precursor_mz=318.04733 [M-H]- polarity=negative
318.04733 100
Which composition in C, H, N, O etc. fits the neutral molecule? C12H17NO5S2
The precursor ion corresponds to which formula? C12H16NO5S2-
Which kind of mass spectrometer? Orbitrap ID-X
Collision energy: 20% (normalized)
